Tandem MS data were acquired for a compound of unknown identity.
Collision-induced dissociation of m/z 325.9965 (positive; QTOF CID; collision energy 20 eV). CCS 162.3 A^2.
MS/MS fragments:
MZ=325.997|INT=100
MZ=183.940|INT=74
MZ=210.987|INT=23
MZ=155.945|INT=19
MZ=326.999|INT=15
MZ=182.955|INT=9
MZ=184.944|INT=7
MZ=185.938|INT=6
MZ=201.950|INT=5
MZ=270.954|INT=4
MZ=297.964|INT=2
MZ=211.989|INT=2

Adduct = [M+H]+
Formula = C12H12BrN3OS
Smiles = CCN(C(=O)c1ccc(Br)cn1)c1nc(C)cs1
